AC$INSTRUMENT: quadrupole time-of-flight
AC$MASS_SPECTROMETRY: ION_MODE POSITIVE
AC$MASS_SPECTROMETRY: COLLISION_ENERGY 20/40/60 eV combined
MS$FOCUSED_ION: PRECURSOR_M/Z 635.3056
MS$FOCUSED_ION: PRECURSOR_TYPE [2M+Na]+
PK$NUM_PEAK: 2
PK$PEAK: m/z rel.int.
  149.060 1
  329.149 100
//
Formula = C16H22N2O4
Groups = amide; piperidine; furan
Smiles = Cc1occc1C(=O)N1CCC(C2OCCC2C(N)=O)CC1
